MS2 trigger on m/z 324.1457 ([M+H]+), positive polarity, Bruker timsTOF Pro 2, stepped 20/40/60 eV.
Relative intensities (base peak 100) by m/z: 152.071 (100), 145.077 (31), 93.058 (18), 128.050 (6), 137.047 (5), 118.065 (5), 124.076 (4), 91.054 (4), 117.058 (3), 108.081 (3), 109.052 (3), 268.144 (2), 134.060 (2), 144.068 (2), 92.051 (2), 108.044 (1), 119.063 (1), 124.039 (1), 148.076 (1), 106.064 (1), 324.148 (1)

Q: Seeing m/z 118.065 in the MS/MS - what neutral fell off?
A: C9H10N4O2
Q: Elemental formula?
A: C17H17N5O2
Q: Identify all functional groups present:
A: amide, alcohol, benzene ring, pyridine
Q: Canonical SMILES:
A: O=C(Nc1ccc(-n2cc(CO)nn2)cc1)c1ccncc1CC
